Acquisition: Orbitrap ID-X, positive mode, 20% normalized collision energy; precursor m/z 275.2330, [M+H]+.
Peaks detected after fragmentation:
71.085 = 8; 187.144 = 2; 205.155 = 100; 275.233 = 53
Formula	C14H30N2O3
Smiles	CCC(C)(C)OCC(O)CN1CCN(CCO)CC1
